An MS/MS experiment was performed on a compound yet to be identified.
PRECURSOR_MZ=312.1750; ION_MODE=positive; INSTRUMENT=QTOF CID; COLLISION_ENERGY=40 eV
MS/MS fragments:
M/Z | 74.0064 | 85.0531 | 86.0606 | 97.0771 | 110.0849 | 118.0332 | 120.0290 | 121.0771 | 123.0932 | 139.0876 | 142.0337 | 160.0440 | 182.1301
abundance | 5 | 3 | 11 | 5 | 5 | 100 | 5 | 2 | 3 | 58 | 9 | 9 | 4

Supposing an [M+H]+ ion, M works out to 312.1750 - 1.0073 = 311.1677 Da.
Note: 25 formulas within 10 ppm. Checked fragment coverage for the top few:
C12H26FN3O3S -0.5 ppm, 65%
C13H30NO3PS -2.2 ppm, 59%
C15H25N3O2S +3.1 ppm, 98%
C12H29N3O2S2 -7.7 ppm, 54%
C8H22FN9OS +8.1 ppm, 95%
Second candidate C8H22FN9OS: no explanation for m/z 160.0440. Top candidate C15H25N3O2S: C6H10NO2S+.
Note: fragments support C15H25N3O2S best. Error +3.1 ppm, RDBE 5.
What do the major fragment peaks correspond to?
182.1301 C9H16N3O+, loss of C6H10OS
160.0440 C6H10NO2S+, loss of C9H16N2
142.0337 C6H8NOS+, loss of C9H18N2O
139.0876 C7H11N2O+, loss of C8H15NOS
118.0332 C4H8NOS+, loss of C11H18N2O
110.0849 C6H10N2+, loss of C9H16NO2S
97.0771 C5H9N2+, loss of C10H17NO2S
86.0606 C4H8NO+, loss of C11H18N2OS
74.0064 C2H4NS+, loss of C13H22N2O2
Which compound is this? 2-(tert-butylsulfanyl)-1-[3-(3,5-dimethyl-1H-pyrazol-4-yl)morpholin-4-yl]ethan-1-one, C15H25N3O2S, SMILES Cc1n[nH]c(C)c1C1COCCN1C(=O)CSC(C)(C)C.
